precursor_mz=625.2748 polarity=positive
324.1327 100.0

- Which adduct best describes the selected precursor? [2M+Na]+
- Elemental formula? C16H19N3O3
- Main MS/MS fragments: 324.1327 C16H19N3NaO3+
- MS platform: Bruker timsTOF Pro 2
- CE: 20 eV
- CCS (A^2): 232.6
